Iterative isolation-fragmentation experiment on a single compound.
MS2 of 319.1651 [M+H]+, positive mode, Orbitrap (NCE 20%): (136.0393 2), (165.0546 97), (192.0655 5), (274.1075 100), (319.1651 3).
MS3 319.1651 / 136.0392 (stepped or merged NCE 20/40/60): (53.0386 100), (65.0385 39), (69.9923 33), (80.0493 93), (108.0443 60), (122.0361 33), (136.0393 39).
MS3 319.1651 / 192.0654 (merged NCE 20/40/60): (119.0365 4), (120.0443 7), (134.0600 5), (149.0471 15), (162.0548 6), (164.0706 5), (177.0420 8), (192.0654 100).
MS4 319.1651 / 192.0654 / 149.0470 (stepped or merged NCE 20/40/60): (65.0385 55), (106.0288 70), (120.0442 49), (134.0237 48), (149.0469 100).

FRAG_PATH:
C17H23N2O4+, minus C10H17NO2 gives C7H6NO2+
C17H23N2O4+, minus C7H13NO gives C10H10NO3+, minus C2H3O gives C8H7NO2+
- What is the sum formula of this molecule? C17H22N2O4
- In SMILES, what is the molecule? COc1cc(OC)cc(C(=O)NCC(c2ccco2)N(C)C)c1
